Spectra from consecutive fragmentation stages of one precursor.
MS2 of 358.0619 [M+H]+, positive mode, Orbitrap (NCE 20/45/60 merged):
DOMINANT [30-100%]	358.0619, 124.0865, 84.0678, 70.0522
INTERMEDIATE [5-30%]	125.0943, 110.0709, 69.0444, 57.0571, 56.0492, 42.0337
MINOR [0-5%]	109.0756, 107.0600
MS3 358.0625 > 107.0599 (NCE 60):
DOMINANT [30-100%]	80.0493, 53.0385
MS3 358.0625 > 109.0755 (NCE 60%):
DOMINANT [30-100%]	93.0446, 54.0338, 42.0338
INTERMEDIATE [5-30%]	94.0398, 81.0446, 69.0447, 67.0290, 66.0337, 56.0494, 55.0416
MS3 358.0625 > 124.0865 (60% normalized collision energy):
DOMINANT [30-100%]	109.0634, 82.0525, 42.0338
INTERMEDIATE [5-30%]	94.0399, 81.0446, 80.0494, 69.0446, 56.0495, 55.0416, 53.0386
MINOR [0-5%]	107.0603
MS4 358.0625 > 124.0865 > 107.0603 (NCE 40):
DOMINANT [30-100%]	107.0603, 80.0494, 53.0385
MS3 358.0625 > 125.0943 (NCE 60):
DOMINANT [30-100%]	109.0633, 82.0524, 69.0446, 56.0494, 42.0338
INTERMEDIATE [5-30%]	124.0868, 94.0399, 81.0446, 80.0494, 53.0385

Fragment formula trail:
C14H17ClN3O4S+ -(C8H10ClNO4S)-> C6H7N2+
C14H17ClN3O4S+ -(C8H8ClNO4S)-> C6H9N2+
C14H17ClN3O4S+ -(C8H7ClO4S)-> C6H10N3+ -(H3N)-> C6H7N2+
C14H17ClN3O4S+ -(C8H6ClO4S)-> C6H11N3+
{"formula": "C14H16ClN3O4S", "smiles": "CCc1nn(C)cc1NS(=O)(=O)c1cc2c(cc1Cl)OCCO2", "name": "7-chloro-N-(3-ethyl-1-methyl-1H-pyrazol-4-yl)-2,3-dihydro-1,4-benzodioxine-6-sulfonamide"}
